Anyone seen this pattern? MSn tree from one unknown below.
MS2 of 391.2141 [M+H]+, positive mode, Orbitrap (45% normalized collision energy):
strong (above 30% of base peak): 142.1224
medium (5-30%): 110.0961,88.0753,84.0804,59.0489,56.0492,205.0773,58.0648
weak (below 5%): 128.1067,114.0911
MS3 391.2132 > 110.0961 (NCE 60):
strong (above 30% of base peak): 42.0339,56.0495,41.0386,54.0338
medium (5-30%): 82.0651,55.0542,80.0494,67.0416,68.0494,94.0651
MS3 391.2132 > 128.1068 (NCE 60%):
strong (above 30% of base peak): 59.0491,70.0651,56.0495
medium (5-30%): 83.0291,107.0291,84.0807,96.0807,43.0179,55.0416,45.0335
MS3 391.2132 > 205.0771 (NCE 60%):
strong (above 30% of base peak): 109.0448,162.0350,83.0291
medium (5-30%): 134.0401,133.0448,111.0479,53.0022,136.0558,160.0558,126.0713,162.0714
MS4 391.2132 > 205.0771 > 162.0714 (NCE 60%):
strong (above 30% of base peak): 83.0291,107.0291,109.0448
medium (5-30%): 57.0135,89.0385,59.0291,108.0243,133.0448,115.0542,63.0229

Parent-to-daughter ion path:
C20H28FN4O3+ -(C13H16FN3O3)-> C7H12N+
C20H28FN4O3+ -(C13H14FN3O2)-> C7H14NO+
C20H28FN4O3+ -(C9H18N2O2)-> C11H10FN2O+ -(CHNO)-> C10H9FN+
Formula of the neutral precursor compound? C20H27FN4O3. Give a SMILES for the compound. c1cc(-c2noc(CCC(=O)NCC3CCCN3CCOC)n2)cc(F)c1C.
